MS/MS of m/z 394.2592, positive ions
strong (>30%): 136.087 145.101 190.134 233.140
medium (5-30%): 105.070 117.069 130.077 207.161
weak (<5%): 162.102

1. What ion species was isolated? [M+H]+
2. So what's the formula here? C23H31N5O
3. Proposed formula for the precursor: C23H32N5O+
4. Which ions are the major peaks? 233.140 C12H17N4O+; 190.134 C11H16N3+; 145.101 C11H13+
5. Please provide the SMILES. Cc1ccc2c(c1)C(NC(=O)NC1CCN(c3cc(C)nc(C)n3)CC1)CCC2
6. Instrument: Orbitrap ID-X
7. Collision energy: NCE 60
